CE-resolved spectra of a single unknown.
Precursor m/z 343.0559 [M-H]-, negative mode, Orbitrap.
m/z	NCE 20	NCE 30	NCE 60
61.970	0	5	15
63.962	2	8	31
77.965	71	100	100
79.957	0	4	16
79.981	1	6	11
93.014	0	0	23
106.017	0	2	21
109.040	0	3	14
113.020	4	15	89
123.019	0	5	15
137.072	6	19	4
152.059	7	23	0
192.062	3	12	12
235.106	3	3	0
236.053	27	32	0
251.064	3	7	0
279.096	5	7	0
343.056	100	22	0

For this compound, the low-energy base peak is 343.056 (C14H13F2N2O4S-) and the high-energy base peak is 77.965 (NO2S-).
FRAGMENTS	236.053 C12H8F2NO2-; 192.062 C11H8F2N-; 152.059 C7H8N2O2-; 137.072 C7H9N2O-; 113.020 C6H3F2-; 93.014 C6H2F-; 79.981 H2NO2S-; 79.957 O3S-
FORMULA	C14H14F2N2O4S
NAME	3,5-DIFLUOROBENZYL 2-ETHYL-5-METHYL-2H-1,2,6-THIADIAZINE-4-CARBOXYLATE 1,1-DIOXIDE
SMILES	CCN1C=C(C(=O)OCc2cc(F)cc(F)c2)C(C)=NS1(=O)=O
